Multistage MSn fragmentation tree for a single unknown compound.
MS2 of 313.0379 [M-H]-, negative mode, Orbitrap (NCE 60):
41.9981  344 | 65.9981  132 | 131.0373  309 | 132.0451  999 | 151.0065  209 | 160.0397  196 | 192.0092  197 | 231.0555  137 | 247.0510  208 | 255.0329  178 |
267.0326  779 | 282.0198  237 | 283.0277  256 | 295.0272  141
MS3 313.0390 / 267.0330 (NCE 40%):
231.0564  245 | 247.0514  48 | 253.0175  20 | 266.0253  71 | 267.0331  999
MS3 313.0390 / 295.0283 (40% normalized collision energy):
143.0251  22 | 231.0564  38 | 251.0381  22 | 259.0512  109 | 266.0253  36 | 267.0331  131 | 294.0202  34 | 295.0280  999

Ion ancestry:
C16H10ClN2O3-, minus CH2O2 gives C15H8ClN2O-
C16H10ClN2O3-, minus H2O gives C16H8ClN2O2-
{"formula": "C16H11ClN2O3", "smiles": "O=c1[nH]c(Cc2cccc3c2OCO3)nc2cc(Cl)ccc12"}
